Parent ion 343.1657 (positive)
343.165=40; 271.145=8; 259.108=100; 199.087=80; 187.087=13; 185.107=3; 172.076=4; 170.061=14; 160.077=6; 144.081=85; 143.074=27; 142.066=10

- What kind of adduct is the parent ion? [M+H]+
- Formula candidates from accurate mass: C19H22N2O4 (+1.4 ppm), C11H27ClN6O2S (-6.0 ppm), C16H32Cl2OS (+9.7 ppm); 58 CHNOPSFCl formulas within 10 ppm
- Based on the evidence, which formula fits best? C19H22N2O4
- Which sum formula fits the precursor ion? C19H23N2O4+
- Total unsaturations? 10
- Resolved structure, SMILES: Cc1cc(C(=O)N(CCC(=O)O)C2CCOCC2)c2ccccc2n1
- MS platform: Bruker timsTOF Pro 2
- Which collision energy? 40 eV
- Collision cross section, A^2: 180.8
